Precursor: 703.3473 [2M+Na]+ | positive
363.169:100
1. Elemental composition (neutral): C20H24N2O3
2. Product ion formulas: 363.169 C20H24N2NaO3+
3. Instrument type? Bruker timsTOF Pro 2
4. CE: 20 eV
5. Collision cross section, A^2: 257.3
